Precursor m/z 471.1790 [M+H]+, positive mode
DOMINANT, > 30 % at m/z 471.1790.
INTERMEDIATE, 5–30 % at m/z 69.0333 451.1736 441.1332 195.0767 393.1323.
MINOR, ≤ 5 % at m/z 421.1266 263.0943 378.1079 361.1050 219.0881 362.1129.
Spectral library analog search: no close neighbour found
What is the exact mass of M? 470.1714
Top-ranked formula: C22H23FN6O5
Top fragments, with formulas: 451.1736 C22H23N6O5+; 441.1332 C20H18FN6O5+; 69.0333 C4H5O+
Write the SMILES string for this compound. COc1cc(Nc2ncc(F)c(Nc3ccc4c(n3)NC(=O)C(C)(C)O4)n2)cc(OC)c1OC
Which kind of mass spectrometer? Orbitrap ID-X, MSn scans merged into one pseudo-MS2
Energy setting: merged NCE 20/40/45/60
